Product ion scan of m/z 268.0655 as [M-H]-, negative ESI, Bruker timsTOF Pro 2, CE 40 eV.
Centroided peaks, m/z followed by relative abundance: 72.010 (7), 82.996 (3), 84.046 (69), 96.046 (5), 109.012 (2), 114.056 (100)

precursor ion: C12H14NO4S-
formula: C12H15NO4S
groups: carboxylic acid, amide, thiophene
smiles: O=C(O)CC(NC(=O)C1CCCO1)c1cccs1
